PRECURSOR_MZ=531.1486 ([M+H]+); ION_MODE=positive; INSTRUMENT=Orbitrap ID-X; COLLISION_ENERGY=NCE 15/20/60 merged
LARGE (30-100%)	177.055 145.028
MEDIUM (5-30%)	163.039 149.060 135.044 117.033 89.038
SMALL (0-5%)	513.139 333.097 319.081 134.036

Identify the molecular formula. C26H26O12
Which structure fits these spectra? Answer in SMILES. COc1ccc(C=CC(=O)OC2C(O)CC(O)(C(=O)O)CC2OC(=O)C=Cc2ccc(O)c(O)c2)cc1O
